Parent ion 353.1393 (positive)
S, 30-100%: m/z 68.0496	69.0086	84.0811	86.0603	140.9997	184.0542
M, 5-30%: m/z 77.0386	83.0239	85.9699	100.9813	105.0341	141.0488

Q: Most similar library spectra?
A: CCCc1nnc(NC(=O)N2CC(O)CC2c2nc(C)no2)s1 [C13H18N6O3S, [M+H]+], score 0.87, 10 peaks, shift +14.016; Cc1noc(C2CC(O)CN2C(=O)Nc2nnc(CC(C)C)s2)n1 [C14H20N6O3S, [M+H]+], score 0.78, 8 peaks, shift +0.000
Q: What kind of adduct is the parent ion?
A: [M+H]+
Q: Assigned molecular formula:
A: C14H20N6O3S
Q: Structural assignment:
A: CCCCc1nnc(NC(=O)N2CC(O)CC2c2nc(C)no2)s1
Q: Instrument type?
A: Bruker timsTOF Pro 2
Q: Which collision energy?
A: 60 eV
Q: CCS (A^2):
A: 185.6
